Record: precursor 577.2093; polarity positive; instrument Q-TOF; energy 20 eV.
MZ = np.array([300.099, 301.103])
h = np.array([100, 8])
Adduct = [2M+Na]+
Formula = C10H19N3O4S
